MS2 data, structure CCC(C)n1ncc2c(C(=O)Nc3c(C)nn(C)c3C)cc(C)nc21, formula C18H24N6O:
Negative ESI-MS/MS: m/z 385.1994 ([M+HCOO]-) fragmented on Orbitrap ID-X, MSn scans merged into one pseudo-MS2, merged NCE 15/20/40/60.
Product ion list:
339.194 100
188.119 15
311.199 6
44.998 5
97.077 4
132.056 4
131.048 2
